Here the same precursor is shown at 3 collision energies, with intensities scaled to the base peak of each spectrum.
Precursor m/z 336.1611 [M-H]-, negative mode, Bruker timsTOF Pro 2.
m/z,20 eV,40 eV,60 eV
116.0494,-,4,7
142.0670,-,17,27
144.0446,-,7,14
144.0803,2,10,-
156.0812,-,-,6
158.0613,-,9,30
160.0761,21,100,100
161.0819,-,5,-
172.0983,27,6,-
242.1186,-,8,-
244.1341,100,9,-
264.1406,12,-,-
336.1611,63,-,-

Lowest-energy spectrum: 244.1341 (C15H18NO2-) on top. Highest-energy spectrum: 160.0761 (C10H10NO-) on top.
{"fragments": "264.1406 C15H19FNO2-, 244.1341 C15H18NO2-, 172.0983 C8H14NO3-, 160.0761 C10H10NO-, 158.0613 C10H8NO-, 144.0446 C9H6NO-", "formula": "C18H24FNO4", "smiles": "C1CCOC1CN(CCC(=O)O)C(=O)C(C)Cc1ccccc1F"}
